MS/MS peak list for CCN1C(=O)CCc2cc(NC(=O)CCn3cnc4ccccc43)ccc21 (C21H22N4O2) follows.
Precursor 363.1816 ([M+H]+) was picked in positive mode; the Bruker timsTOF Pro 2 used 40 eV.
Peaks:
119.061[20%]; 133.077[2%]; 161.072[9%]; 161.108[2%]; 173.072[3%]; 175.087[4%]; 189.066[9%]; 189.103[100%]; 191.119[8%]; 203.119[42%]; 217.098[7%]; 245.129[23%]; 363.183[9%]
Collision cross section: 199.6
